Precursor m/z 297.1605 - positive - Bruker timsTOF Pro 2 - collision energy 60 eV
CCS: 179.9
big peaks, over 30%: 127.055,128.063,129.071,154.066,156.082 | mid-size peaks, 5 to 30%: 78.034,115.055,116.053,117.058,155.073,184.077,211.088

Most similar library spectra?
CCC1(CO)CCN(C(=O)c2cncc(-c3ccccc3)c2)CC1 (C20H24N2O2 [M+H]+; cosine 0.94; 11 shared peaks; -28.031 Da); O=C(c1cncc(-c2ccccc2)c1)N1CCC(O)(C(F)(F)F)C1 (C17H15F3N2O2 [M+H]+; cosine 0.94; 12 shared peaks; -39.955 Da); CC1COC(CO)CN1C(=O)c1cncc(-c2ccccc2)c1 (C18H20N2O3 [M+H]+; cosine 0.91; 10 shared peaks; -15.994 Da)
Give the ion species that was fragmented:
[M+H]+
Monoisotopic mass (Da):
296.1525
Predicted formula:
C18H20N2O2
Structure, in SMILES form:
CC1(O)CCN(C(=O)c2cncc(-c3ccccc3)c2)CC1
